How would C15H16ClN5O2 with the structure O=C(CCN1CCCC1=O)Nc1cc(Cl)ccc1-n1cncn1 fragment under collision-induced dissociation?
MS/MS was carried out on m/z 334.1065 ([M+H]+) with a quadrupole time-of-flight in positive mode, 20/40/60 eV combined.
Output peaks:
# Abundant, > 30 %
98.061 [C5H8NO+]	140.071 [C7H10NO2+]
# Less abundant, 5–30 %
70.066 [C4H8N+]
# Low abundance, ≤ 5 %
195.045	231.045 [C11H8ClN4+]
